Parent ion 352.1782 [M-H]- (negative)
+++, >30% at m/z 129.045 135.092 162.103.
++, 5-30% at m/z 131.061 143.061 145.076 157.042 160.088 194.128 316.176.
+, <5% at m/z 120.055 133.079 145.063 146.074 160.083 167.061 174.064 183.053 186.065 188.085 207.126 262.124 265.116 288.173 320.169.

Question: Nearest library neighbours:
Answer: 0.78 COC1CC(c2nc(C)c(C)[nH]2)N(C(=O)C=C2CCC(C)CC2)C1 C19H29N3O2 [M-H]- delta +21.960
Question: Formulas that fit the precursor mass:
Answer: C19H23N5O2 (+0.9 ppm), C17H22F3N5 (+7.8 ppm), C16H33ClNO3P (-9.0 ppm); 33 CHNOPSFCl formulas within 10 ppm
Question: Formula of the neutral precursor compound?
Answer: C19H23N5O2
Question: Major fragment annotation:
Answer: 194.128 C10H16N3O-, 162.103 C9H12N3-, 160.088 C9H10N3-, 157.042 C9H5N2O-, 145.076 C9H9N2-, 135.092 C8H11N2-, 131.061 C8H7N2-, 129.045 C8H5N2-
Question: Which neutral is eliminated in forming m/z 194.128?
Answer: C9H6N2O
Question: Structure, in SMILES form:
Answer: COC1CC(c2nc(C)c(C)[nH]2)N(C(=O)Cc2c[nH]c3ncccc23)C1
Question: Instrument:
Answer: Bruker timsTOF Pro 2
Question: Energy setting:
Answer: 40 eV
Question: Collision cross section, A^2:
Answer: 186.3
